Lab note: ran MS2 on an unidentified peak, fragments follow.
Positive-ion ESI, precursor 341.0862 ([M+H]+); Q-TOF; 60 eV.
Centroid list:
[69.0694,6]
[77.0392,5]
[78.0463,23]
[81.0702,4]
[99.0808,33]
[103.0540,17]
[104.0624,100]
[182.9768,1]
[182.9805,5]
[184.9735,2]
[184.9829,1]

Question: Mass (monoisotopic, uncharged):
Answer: 340.0786
Question: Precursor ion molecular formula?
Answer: C15H22BrN2O2+
Question: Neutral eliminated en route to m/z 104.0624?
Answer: C7H14BrN2O2
Question: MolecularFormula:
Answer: C15H21BrN2O2
Question: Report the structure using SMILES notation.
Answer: c1cc(C(C)NC(=O)NCC2CCOCC2)ccc1Br
